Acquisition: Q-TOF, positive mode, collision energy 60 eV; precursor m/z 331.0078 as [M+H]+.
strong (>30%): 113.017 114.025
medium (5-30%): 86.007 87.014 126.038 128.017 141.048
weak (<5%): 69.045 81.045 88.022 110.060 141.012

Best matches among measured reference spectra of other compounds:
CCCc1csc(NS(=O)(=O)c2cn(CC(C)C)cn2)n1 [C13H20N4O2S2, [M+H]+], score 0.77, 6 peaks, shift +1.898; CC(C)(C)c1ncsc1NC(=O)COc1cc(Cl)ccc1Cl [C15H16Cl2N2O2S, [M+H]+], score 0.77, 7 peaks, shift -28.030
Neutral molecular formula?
C13H12Cl2N2O2S
Main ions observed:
141.048 C6H9N2S+, 141.012 C5H5N2OS+, 114.025 C4H6N2S+, 113.017 C4H5N2S+, 86.007 C3H4NS+
In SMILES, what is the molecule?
c1(Cl)ccc(OC(C)C(=O)Nc2scnc2C)c(Cl)c1
Known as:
2-(2,4-dichlorophenoxy)-N-(4-methyl-1,3-thiazol-5-yl)propanamide
